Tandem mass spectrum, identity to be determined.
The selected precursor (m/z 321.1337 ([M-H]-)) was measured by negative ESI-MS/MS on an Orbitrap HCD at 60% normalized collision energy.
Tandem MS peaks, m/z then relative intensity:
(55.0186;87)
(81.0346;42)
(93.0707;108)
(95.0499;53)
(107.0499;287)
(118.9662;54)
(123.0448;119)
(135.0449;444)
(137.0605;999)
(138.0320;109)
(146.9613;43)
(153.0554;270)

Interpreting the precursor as [M-H]- gives M = 321.1337 + 1.0073, i.e. 322.1410 Da.
For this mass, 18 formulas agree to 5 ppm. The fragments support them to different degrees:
C11H23N4O5P +1.1 ppm, 96%
C15H24F2O3S -1.4 ppm, 96%
C17H22O6 -2.1 ppm, 96%
Result: C17H22O6 (-2.1 ppm, RDBE 7). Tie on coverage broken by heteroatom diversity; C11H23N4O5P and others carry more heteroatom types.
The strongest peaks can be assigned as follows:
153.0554 C8H9O3-, loss of C9H12O3
138.0320 C7H6O3-, loss of C10H15O3
137.0605 C8H9O2-, loss of C9H12O4
135.0449 C8H7O2-, loss of C9H14O4
123.0448 C7H7O2-, loss of C10H14O4
107.0499 C7H7O-, loss of C10H14O5
95.0499 C6H7O-, loss of C11H14O5
93.0707 C7H9-, loss of C10H12O6
55.0186 C3H3O-, loss of C14H18O5
Interpreted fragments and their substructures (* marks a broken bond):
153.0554 *C1=C(C)C(=O)C(O)C(*)(C)C1O
137.0605 *Oc1cc(C)cc(O)c1C
135.0449 *Oc1cc(C)cc(O)c1C
The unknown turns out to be 4,6-dihydroxy-3-(3-hydroxy-2,5-dimethylphenoxy)-5-methoxy-2,5-dimethylcyclohex-2-en-1-one; its formula is C17H22O6 and its SMILES is COC1(C)C(O)C(=O)C(C)=C(Oc2cc(C)cc(O)c2C)C1O.
